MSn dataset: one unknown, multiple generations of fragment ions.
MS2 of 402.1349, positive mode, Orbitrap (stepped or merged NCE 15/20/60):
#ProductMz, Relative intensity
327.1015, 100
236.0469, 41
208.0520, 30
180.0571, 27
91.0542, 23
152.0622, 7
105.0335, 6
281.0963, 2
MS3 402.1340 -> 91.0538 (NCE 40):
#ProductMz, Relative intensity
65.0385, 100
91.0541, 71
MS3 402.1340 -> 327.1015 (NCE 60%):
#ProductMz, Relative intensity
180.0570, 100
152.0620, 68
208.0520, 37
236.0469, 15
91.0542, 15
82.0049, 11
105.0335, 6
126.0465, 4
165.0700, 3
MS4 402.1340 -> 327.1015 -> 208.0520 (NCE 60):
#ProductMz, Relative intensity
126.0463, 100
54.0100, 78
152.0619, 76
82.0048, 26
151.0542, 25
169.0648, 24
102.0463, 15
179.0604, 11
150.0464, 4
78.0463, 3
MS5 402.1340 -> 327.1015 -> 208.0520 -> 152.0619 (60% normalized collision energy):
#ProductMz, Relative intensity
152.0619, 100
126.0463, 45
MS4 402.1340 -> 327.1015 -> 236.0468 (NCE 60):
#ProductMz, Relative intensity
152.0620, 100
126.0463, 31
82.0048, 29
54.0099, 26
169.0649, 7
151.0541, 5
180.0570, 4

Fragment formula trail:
C24H20NO5+ -(C17H13NO5)-> C7H7+
C24H20NO5+ -(C2H5NO2)-> C22H15O3+ -(C8H7O)-> C14H8O2+ -(C2O2)-> C12H8+
C24H20NO5+ -(C2H5NO2)-> C22H15O3+ -(C7H7)-> C15H8O3+
Identify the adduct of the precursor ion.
[M+H]+
State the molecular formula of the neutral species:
C24H19NO5
Output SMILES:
O=C(O)CNC(=O)c1c(-c2ccccc2)oc2ccc(OCc3ccccc3)cc12
